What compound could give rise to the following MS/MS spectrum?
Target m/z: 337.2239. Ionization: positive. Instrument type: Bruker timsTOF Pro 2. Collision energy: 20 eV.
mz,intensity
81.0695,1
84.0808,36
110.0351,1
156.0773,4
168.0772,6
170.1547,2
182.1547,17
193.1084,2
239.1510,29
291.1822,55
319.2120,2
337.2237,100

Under [M+H]+, neutral M equals 337.2239 - 1.0073 = 336.2166 Da.
Elemental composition C17H28N4O3 (+1.4 ppm, RDBE 6), picked from 19 formulas within 10 ppm.
What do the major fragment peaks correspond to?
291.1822 C15H23N4O2+, loss of ethanol (C2H6O)
239.1510 C11H19N4O2+, loss of C6H10O
182.1547 C11H20NO+, loss of C6H9N3O2
168.0772 C7H10N3O2+, loss of C10H19NO
156.0773 C6H10N3O2+, loss of C11H19NO
84.0808 C5H10N+, loss of C12H19N3O3; tetrahydropyridinium (piperidine type)
Formula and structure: C17H28N4O3; CCOC(=O)c1cnn(C2CCN(C(=O)CCC(C)C)CC2)c1N
